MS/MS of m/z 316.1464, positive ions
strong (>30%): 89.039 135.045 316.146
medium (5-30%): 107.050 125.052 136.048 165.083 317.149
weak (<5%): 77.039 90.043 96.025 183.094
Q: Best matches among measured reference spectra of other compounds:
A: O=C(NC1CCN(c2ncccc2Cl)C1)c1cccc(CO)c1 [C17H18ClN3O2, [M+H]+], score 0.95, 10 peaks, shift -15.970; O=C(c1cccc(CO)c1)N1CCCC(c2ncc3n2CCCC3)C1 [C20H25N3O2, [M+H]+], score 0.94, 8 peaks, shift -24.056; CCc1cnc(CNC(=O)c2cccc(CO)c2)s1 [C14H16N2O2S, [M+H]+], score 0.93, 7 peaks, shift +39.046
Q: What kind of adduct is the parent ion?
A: [M+H]+
Q: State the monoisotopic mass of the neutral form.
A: 315.1383
Q: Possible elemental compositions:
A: C19H22ClNO (+0.4 ppm), C17H18FN3O2 (+2.6 ppm), C16H23ClFNO2 (-3.2 ppm), C13H24ClF2NO3 (-6.8 ppm); 35 CHNOPSFCl formulas within 10 ppm
Q: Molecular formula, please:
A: C17H18FN3O2
Q: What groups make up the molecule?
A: amide, alcohol, benzene ring, pyridine, pyrrolidine, aryl fluoride
Q: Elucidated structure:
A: O=C(NC1CCN(c2ncccc2F)C1)c1cccc(CO)c1
Q: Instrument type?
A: Bruker timsTOF Pro 2
Q: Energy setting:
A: stepped 20/40/60 eV
Q: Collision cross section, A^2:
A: 175.4
